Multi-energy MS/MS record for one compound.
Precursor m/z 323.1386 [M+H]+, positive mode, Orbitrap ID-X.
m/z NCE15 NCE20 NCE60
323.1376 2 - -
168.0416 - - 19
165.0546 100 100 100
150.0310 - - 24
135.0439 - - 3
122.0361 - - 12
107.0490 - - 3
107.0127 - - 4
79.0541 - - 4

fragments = 165.0546 C9H9O3+; 150.0310 C8H6O3+; 122.0361 C7H6O2+
formula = C19H18N2O3
smiles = COc1cccc(OC)c1C(=O)Nc1ccccc1-n1cccc1
name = 2,6-dimethoxy-N-[2-(1H-pyrrol-1-yl)phenyl]benzamide
